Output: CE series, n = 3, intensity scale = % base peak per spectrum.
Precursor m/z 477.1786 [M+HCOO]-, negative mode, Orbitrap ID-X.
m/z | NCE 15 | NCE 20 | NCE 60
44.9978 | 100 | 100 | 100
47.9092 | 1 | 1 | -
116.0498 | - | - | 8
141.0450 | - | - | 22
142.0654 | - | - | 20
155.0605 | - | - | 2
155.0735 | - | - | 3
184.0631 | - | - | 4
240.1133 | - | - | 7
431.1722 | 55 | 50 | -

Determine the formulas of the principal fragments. 431.1722 C24H23N4O4-; 142.0654 C10H8N-; 141.0450 C9H5N2-; 44.9978 CHO2-
What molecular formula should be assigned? C24H24N4O4
Compound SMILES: n1nc(-c2cc3ccccc3n2CC(=O)NCc2ccc3c(c2)OCO3)oc1CC(C)C
